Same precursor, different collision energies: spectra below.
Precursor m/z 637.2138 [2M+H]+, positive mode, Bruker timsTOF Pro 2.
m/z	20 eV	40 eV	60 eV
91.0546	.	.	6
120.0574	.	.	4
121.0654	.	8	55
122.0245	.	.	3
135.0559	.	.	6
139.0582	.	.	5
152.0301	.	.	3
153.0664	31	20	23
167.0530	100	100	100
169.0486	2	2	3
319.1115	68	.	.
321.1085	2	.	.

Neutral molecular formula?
C16H18N2O3S
Structure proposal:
CC(c1ccc(S(C)=O)cc1)N(C)C(=O)c1ncccc1O
